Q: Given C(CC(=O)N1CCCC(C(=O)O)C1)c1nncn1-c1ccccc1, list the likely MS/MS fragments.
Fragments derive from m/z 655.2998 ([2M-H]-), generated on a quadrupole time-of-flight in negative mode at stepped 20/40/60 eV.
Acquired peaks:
128.0713	29	C6H10NO2-
172.0883	5	C10H10N3-
198.0678	4	C11H8N3O-
283.1563	3	C16H19N4O-
327.1463	100	C17H19N4O3-
CCS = 258.3
